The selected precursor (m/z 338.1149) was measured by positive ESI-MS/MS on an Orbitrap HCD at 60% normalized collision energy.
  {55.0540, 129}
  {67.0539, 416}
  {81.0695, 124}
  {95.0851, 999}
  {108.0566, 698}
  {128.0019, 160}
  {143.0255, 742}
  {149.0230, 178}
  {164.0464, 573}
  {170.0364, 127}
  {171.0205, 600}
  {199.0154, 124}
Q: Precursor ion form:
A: [M+H]+
Q: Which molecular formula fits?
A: C17H20ClNO4
Q: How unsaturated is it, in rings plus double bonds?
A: 8
Q: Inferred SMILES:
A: COc1ccc(C(NC(=O)CC2=CCCCC2)C(=O)O)cc1Cl
